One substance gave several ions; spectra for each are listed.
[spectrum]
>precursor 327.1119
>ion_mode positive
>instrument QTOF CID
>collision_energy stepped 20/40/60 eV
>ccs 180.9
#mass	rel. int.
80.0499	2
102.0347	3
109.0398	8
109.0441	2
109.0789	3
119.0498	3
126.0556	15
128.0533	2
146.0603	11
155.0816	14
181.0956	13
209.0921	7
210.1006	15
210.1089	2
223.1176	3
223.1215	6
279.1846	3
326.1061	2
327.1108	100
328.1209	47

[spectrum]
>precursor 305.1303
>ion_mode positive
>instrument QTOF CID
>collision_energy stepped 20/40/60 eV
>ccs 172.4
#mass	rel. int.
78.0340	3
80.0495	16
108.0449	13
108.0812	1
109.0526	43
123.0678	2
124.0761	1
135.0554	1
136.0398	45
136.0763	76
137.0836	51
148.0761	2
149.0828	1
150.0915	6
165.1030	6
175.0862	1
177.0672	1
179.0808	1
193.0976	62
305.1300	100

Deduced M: 304.1227 from 327.1119 as [M+Na]+; 304.1230 from 305.1303 as [M+H]+.
1. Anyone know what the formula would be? C16H17FN2O3
2. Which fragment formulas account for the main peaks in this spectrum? from the [M+H]+ precursor, 193.0976 C10H13N2O2+; 136.0763 C8H10NO+; 136.0398 C7H6NO2+; 109.0526 C6H7NO+; 80.0495 C5H6N+
3. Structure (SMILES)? CC(CNC(=O)c1ccn(C)c(=O)c1)Oc1ccccc1F
4. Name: N-[2-(2-fluorophenoxy)propyl]-1-methyl-2-oxo-1,2-dihydropyridine-4-carboxamide
